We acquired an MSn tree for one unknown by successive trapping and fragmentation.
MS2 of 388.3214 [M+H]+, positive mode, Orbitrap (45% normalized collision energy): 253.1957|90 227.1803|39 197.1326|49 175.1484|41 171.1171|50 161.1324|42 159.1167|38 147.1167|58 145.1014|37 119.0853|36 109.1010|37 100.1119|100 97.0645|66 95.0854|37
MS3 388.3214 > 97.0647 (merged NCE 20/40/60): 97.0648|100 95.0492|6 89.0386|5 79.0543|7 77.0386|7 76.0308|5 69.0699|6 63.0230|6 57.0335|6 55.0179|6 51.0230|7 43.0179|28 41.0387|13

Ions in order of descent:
C25H42NO2+ -(C19H33NO)-> C6H9O+
- Proposed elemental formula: C25H41NO2
- Deduced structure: CCN(CC)CCOC1CCC2(C)C(=CCC3C4CCC(=O)C4(C)CCC32)C1
